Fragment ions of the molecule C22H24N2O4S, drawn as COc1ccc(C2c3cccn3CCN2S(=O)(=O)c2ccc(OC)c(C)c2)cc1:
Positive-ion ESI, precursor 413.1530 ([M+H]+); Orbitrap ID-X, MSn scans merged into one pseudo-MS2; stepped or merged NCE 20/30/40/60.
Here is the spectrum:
(413.152, 42)
(305.095, 10)
(227.118, 6)
(186.091, 7)
(185.027, 12)
(149.071, 10)
(139.075, 6)
(137.059, 7)
(121.065, 100)
(95.049, 9)
(91.054, 16)
(78.046, 51)
(77.038, 14)
(65.038, 6)
(52.031, 6)
(51.023, 8)
